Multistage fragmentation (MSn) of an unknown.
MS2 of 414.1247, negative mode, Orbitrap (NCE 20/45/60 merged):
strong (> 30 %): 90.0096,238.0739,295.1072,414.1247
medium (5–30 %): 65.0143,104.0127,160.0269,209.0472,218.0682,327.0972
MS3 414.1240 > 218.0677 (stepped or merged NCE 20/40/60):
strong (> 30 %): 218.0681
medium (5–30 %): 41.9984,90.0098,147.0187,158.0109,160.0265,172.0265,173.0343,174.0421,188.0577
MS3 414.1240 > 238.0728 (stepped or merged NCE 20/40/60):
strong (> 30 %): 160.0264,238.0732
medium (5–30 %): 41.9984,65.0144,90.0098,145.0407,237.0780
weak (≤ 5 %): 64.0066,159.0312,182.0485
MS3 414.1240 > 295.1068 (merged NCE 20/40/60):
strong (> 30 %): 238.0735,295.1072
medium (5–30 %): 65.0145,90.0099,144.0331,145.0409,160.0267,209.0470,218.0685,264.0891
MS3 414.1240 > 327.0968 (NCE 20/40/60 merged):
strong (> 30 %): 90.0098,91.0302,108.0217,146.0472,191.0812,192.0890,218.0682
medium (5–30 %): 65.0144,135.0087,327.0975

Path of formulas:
C19H20N5O4S- -(C10H12O2S)-> C9H8N5O2-
C19H20N5O4S- -(C7H12O3S)-> C12H8N5O-
ADDUCT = [M-H]-
FORMULA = C19H21N5O4S
SMILES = N#Cc1c(N2CCOCC2)n[nH]c1NC(=O)c1ccc(S(=O)(=O)CC2CC2)cc1
